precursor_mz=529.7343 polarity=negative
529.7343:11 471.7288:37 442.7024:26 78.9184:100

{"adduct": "[M-H]-", "formula": "C11H9Br4N3O2", "diagnostic_ions": "78.9184 = bromide", "groups": "carboxylic acid; benzene ring; imidazole; aryl bromide", "name": "TMCB", "smiles": "CN(C)c1nc2c(Br)c(Br)c(Br)c(Br)c2n1CC(=O)O", "instrument": "Orbitrap ID-X", "collision_energy": "stepped or merged NCE 15/20/60"}
